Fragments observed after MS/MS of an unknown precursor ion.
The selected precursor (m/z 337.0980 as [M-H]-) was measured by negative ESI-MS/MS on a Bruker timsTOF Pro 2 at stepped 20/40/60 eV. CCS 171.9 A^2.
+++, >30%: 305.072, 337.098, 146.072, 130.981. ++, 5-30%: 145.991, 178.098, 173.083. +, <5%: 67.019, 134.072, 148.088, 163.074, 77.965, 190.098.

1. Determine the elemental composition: C14H18N4O4S
2. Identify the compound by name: 3-cyclopropyl-5-[(2S,4R)-1-(furan-2-sulfonyl)-4-methoxypyrrolidin-2-yl]-1H-1,2,4-triazole
3. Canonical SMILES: COC1CC(c2nc(C3CC3)n[nH]2)N(S(=O)(=O)c2ccco2)C1
